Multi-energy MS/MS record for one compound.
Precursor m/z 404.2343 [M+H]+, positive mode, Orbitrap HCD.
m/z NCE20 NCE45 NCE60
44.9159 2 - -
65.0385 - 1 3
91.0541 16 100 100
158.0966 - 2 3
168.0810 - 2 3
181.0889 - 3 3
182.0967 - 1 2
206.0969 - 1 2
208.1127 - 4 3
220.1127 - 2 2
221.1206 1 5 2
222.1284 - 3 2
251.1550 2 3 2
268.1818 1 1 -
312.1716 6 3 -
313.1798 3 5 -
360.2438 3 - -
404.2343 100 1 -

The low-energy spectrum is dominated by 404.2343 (C25H30N3O2+), the high-energy spectrum by 91.0541 (C7H7+).
1. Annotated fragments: 91.0541 C7H7+
2. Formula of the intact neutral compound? C25H29N3O2
3. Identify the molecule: metergoline
4. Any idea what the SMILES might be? CN1CC(CNC(=O)OCc2ccccc2)CC2c3cccc4c3c(cn4C)CC21
